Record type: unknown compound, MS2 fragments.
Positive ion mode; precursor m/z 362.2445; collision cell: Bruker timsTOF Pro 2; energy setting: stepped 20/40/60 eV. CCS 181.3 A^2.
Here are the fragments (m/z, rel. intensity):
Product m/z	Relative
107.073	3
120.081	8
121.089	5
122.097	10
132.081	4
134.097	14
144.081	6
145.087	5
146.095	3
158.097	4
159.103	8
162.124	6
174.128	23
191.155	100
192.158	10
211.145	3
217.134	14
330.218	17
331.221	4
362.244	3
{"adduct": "[M+H]+", "precursor_ion": "C20H32N3O3+", "formula": "C20H31N3O3", "rdbe": "7", "groups": "methoxy; aniline nitrogen; urea; benzene ring", "smiles": "CCC1CN(C)c2ccccc2CN1C(=O)NCC1(OC)CCOCC1"}
